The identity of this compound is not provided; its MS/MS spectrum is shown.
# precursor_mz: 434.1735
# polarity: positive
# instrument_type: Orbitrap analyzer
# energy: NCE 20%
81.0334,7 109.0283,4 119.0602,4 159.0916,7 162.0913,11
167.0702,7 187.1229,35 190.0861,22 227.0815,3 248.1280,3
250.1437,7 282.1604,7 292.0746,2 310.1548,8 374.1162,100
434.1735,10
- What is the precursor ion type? [M+H]+
- Formula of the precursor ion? C21H28N3O5S+
- MS2 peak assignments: 374.1162 C18H20N3O4S+; 310.1548 C18H20N3O2+; 282.1604 C17H20N3O+; 190.0861 C11H12NO2+; 187.1229 C12H15N2+; 167.0702 C9H11O3+; 162.0913 C10H12NO+; 159.0916 C10H11N2+
- Which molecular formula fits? C21H27N3O5S
- Equivalents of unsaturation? 10
- Functional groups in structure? amide, aniline nitrogen, sulfonamide, benzene ring, piperidine, furan
- Canonical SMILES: O(Cc1ccc(C(=O)N2CCC(N3c4ccccc4N(C)S3(=O)=O)CC2)o1)C(C)C
